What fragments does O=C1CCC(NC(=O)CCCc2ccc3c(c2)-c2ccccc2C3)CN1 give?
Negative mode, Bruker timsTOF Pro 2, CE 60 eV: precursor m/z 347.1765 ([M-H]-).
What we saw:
96.046 319 C5H6NO-
109.039 63 C5H5N2O-
113.071 999 C5H9N2O-
155.084 68 C7H11N2O2-
178.080 220 C14H10-
179.086 437 C14H11-
191.083 97
191.095 100
Ion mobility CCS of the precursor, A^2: 179.7
